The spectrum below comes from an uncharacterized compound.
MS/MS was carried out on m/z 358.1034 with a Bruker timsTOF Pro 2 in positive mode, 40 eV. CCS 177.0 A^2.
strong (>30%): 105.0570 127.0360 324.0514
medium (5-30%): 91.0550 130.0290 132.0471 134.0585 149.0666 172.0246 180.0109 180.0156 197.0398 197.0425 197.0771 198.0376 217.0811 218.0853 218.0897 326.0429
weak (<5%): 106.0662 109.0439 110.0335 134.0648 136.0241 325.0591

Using [M+NH4]+, the arithmetic 358.1034 - 18.0338 gives 340.0696 Da for M.
115 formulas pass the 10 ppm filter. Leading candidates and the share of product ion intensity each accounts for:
C15H14F2N2O3S +0.7 ppm, 100%
C8H14F2N8OS2 -1.3 ppm, 98%
C10H12N8O4S -1.9 ppm, 100%
C11H13FN8S2 +2.1 ppm, 99%
On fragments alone C15H14F2N2O3S and C10H12N8O4S are a draw. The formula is C15H14F2N2O3S (+0.7 ppm, RDBE 9).
Main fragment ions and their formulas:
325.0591 C15H13F2NO3S+, loss of H5N2
324.0514 C15H12F2NO3S+, loss of H6N2
180.0109 C8H6NO2S+, loss of C7H12F2N2O
130.0290 C8H4NO+, loss of C7H14F2N2O2S
127.0360 C7H5F2+, loss of C8H13N3O3S
105.0570 C7H7N+, loss of C8H11F2N2O3S
Everything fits 3-{[(2,6-difluorophenyl)methanesulfonamido]methyl}benzamide, C15H14F2N2O3S, SMILES NC(=O)c1cccc(CNS(=O)(=O)Cc2c(F)cccc2F)c1.
